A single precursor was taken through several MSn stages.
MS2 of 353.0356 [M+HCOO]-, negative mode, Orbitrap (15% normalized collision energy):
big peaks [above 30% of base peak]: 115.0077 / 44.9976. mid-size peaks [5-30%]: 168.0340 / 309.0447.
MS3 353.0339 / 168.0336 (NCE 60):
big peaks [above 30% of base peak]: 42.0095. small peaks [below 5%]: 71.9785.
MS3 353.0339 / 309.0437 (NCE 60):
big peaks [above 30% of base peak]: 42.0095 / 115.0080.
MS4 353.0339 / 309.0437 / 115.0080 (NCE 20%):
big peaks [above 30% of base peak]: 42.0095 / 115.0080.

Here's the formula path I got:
C9H9N10O2S2-, minus CO2 gives C8H9N10S2-, minus C6H6N6S gives C2H3N4S-
1. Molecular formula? C8H8N10S2
2. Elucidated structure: S(c1ccc(Sc2nnnn2C)nn1)c1nnnn1C
3. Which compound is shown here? 3,6-bis[(1-methyl-1H-tetraazol-5-yl)sulfanyl]pyridazine
